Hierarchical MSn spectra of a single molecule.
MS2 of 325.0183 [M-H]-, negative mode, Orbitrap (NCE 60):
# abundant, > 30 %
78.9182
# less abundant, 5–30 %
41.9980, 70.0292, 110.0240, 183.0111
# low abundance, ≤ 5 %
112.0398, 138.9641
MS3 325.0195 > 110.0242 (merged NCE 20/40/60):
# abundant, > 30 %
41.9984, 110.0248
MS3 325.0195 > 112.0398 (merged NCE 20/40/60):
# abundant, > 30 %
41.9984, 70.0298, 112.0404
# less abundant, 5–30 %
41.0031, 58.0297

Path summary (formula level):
C13H14BrN2O3- -(C8H10BrNO)-> C5H4NO2-
C13H14BrN2O3- -(C8H8BrNO)-> C5H6NO2-
FORMULA	C13H15BrN2O3
SMILES	C1(C(N)=O)CC1C(=O)NCc1cc(Br)cc(OC)c1
